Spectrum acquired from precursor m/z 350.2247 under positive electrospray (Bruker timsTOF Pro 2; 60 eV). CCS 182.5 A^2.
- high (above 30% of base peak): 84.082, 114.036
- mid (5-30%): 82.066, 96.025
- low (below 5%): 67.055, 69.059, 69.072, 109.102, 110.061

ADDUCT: [M+H]+
NEUTRAL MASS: 349.2166
PRECURSOR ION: C19H29FN3O2+
FRAGMENTS: 114.036 C5H5FNO+; 96.025 C5H3FN+; 84.082 C5H10N+; 82.066 C5H8N+; 69.072 C5H9+
DIAGNOSTIC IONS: 84.082 = tetrahydropyridinium (piperidine type)
FORMULA: C19H28FN3O2
RDBE: 7
GROUPS: urea; pyridine; piperidine; aryl fluoride
SMILES: CC1CCCC(CNC(=O)N2CCC(Oc3ncccc3F)CC2)C1
